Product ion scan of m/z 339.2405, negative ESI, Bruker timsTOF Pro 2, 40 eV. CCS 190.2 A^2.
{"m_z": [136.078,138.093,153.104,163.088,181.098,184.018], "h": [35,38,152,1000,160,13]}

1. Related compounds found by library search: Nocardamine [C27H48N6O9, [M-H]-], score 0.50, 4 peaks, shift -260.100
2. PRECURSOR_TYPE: [M-H]-
3. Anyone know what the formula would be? C17H32N4O3
4. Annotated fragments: 181.098 C9H13N2O2-, 163.088 C9H11N2O-, 153.104 C8H13N2O-, 138.093 C8H12NO-, 136.078 C8H10NO-
5. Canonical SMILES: CCCNC(=O)NC(=O)CNC1(C(=O)N(CC)CC)CCCCC1
6. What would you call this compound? N,N-diethyl-1-({2-oxo-2-[(propylcarbamoyl)amino]ethyl}amino)cyclohexane-1-carboxamide
